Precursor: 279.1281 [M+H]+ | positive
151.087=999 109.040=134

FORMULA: C13H18N4OS
GROUPS: amide; pyrazole; thiazole
SMILES: Cc1nn(C(C)C)cc1C(=O)N(C)Cc1nccs1
NAME: N,3-dimethyl-1-(propan-2-yl)-N-[(1,3-thiazol-2-yl)methyl]-1H-pyrazole-4-carboxamide
INSTRUMENT: Bruker timsTOF Pro 2
COLLISION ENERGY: 20 eV
CCS: 167.5
